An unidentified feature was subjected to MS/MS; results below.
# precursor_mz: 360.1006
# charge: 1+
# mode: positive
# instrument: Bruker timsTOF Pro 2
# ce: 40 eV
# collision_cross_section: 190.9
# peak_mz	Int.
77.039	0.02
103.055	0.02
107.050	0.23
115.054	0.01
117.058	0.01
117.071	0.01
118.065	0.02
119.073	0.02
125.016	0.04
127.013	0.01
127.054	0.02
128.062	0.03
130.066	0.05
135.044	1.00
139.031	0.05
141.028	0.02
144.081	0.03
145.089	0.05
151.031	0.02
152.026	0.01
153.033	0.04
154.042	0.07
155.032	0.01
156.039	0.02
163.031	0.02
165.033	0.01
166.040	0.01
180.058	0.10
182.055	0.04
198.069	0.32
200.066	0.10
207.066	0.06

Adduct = [M+H]+
Neutral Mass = 359.0924
Precursor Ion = C19H19ClNO4+
Fragments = 207.066 C11H11O4+, 198.069 C10H13ClNO+, 180.058 C10H11ClN+, 154.042 C8H9ClN+, 145.089 C10H11N+, 135.044 C8H7O2+, 130.066 C9H8N+, 107.050 C7H7O+
Diagnostic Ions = 125.016 = chlorobenzyl
Formula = C19H18ClNO4
Rdbe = 11
Groups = carboxylic acid, amide, benzene ring, morpholine, aryl chloride
Smiles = O=C(O)c1ccc(CC(=O)N2CCOC(c3cccc(Cl)c3)C2)cc1
